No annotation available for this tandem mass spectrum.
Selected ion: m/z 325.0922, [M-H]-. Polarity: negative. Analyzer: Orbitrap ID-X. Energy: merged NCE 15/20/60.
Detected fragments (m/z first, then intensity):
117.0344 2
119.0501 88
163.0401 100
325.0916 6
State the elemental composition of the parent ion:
C15H17O8-
Main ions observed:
163.0401 C9H7O3-; 119.0501 C8H7O-
Suggest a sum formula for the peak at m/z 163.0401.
C9H7O3-
Characteristic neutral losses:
C6H10O5 (an anhydrohexose) to 163.0401
Elemental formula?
C15H18O8
RDBE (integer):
7
Based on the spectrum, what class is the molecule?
Organic oxygen compounds > Organooxygen compounds > Carbohydrates and carbohydrate conjugates
Which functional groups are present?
carboxylic acid, alcohol, glycoside, benzene ring
Predicted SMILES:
OC1C(CO)OC(Oc2ccccc2C=CC(=O)O)C(O)C1O
Compound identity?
Melilotoside
